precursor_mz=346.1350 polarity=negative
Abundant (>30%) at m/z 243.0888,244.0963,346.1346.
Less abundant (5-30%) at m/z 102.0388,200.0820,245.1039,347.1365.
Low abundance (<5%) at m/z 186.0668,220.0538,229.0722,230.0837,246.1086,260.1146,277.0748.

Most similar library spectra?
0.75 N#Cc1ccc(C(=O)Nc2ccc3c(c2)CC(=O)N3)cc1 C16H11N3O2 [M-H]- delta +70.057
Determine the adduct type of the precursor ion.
[M-H]-
Formula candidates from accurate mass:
C16H21N5O2S (+2.0 ppm), C13H20ClF2N7 (-4.0 ppm), C15H26Cl2F3N (+8.2 ppm); 64 CHNOPSFCl formulas within 10 ppm
Write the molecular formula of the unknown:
C16H21N5O2S
Translate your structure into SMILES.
CNC(=O)c1ccc(CN(C)C(=O)Nc2nnc(C(C)C)s2)cc1
Which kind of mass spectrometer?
Bruker timsTOF Pro 2
Which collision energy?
20 eV
CCS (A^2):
196.2
